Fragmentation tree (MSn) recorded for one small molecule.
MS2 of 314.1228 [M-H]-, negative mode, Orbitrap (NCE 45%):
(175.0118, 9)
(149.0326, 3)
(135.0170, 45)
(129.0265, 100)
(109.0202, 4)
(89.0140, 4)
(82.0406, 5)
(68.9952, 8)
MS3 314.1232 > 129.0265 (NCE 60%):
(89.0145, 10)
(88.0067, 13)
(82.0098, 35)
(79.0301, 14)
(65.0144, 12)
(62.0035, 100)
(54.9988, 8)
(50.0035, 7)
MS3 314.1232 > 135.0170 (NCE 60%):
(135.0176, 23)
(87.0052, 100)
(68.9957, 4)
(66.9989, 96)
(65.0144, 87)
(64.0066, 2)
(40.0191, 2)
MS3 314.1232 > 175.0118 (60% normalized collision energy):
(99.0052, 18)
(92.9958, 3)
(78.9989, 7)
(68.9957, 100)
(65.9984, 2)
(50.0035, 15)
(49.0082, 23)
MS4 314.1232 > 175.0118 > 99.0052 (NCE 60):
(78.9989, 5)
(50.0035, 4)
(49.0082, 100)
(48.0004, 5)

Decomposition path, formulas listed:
C13H15F3N5O- -(C8H12FN3O)-> C5H3F2N2-
C13H15F3N5O- -(C9H13N3O)-> C4H2F3N2-
formula: C13H16F3N5O
smiles: CCCCn1nccc1NC(=O)Cn1ccc(C(F)(F)F)n1
